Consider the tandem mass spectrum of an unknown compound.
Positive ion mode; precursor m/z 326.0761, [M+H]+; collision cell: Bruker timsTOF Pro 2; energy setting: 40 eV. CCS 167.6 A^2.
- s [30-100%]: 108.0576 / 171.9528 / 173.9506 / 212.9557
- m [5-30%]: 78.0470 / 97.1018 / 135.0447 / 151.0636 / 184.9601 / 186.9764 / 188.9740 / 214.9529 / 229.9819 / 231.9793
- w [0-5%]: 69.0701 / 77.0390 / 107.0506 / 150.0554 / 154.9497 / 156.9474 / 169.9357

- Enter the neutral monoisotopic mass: 325.0677
- Formula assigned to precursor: C15H21BrNO2+
- Annotated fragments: 212.9557 C8H6BrO2+; 171.9528 C6H5BrO+; 108.0576 C7H8O+
- Assign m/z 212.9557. C8H6BrO2+
- For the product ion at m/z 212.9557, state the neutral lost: C7H15N
- Key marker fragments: 135.0447 = methylenedioxybenzyl or methoxybenzoyl
- Which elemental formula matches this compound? C15H20BrNO2
- How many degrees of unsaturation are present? 6
- Substructure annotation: amide, methoxy, benzene ring, aryl bromide
- Proposed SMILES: COc1ccc(Br)c(C(=O)NC2CCC(C)CC2)c1
- Best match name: 2-bromo-5-methoxy-N-(4-methylcyclohexyl)benzamide
